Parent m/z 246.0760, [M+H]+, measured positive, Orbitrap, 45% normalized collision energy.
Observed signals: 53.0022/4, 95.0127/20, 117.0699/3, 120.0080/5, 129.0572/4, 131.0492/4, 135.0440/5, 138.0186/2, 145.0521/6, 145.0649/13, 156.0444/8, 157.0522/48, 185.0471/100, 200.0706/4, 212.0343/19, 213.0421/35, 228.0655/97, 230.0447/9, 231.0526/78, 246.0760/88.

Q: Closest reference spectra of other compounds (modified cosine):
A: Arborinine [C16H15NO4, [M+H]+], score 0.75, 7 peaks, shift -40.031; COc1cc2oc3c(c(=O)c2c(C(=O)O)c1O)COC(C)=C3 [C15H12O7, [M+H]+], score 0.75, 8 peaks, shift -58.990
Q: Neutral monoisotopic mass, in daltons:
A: 245.0688
Q: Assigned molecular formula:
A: C13H11NO4
Q: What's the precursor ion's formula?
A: C13H12NO4+
Q: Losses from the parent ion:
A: CH3 (a methyl radical) to 231.0526, H2O (water) to 228.0655
Q: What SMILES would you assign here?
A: COc1ccccc1-c1ccc(C(=O)O)c(=O)[nH]1
